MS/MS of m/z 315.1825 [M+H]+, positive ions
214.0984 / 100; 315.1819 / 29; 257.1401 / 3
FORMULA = C17H22N4O2
SMILES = Cc1ccc(-n2nc(C)c(C(=O)N3CCOCC3C)n2)c(C)c1
INSTRUMENT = Bruker timsTOF Pro 2
COLLISION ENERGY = 20 eV
CCS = 178.6
